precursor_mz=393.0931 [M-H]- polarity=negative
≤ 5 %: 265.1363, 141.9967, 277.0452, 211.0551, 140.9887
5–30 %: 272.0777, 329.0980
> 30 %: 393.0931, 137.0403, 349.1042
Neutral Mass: 394.0999
Formula: C18H19FN2O5S
Smiles: CC1(C)COC(c2cccc(F)c2)CN1S(=O)(=O)c1cncc(C(=O)O)c1
Instrument: Bruker timsTOF Pro 2
Collision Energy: 20 eV
Ccs: 188.5
